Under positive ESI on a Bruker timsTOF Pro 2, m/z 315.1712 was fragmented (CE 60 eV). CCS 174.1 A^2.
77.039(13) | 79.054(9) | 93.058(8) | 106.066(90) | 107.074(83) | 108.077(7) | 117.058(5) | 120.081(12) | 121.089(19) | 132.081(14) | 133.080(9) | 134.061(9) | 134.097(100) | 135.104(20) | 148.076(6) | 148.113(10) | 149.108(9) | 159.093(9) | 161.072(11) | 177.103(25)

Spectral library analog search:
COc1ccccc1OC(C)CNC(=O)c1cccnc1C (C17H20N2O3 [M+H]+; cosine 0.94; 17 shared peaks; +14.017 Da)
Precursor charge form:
[M+H]+
Q: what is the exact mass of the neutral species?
314.1630
Which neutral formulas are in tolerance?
C11H28ClN4O2P (+0.3 ppm), C18H22N2O3 (+2.8 ppm), C13H22F4N2O2 (+6.9 ppm), C15H26N2O3S (-7.9 ppm); 35 CHNOPSFCl formulas within 10 ppm
Molecular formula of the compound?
C18H22N2O3
Product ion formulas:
177.103 C10H13N2O+; 134.097 C9H12N+; 132.081 C9H10N+; 121.089 C8H11N+; 120.081 C8H10N+; 107.074 C7H9N+; 106.066 C7H8N+; 77.039 C6H5+
SMILES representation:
COc1ccccc1OC(C)CNC(=O)c1ccc(C)nc1C
